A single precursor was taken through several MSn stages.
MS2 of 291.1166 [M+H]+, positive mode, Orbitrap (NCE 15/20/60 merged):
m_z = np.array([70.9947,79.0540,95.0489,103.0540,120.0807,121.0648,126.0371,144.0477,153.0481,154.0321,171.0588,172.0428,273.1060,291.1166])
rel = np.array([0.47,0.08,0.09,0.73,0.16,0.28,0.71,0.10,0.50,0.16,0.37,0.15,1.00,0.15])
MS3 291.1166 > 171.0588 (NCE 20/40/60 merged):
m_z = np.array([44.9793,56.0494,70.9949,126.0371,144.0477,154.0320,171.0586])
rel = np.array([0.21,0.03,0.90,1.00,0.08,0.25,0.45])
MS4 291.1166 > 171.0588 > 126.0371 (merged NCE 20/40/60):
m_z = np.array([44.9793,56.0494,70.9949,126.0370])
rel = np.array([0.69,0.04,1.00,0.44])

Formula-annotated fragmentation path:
C15H19N2O2S+ -(C8H8O)-> C7H11N2OS+ -(CH3NO)-> C6H8NS+
- Which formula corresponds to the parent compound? C15H18N2O2S
- Suggested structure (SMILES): CCc1nc(CC(=O)NC(CO)c2ccccc2)cs1
